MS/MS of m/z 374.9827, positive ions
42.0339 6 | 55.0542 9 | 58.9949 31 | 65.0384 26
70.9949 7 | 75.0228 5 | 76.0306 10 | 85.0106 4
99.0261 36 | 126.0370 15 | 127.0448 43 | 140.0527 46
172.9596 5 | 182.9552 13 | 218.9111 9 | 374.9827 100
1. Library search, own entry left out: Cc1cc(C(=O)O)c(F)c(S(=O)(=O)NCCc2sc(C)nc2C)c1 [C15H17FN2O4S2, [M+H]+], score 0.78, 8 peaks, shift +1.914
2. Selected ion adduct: [M+H]+
3. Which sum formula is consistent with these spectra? C13H15BrN2O2S2
4. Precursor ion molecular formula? C13H16BrN2O2S2+
5. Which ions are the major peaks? 218.9111 C6H4BrO2S+, 140.0527 C7H10NS+, 127.0448 C6H9NS+, 126.0370 C6H8NS+, 99.0261 C5H7S+, 76.0306 C6H4+, 75.0228 C6H3+, 42.0339 C2H4N+
6. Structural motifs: sulfonamide; benzene ring; thiazole; aryl bromide
7. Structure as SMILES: Cc1nc(C)c(CCNS(=O)(=O)c2ccc(Br)cc2)s1
8. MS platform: Orbitrap ID-X, MSn scans merged into one pseudo-MS2
9. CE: stepped or merged NCE 20/30/40/45/60
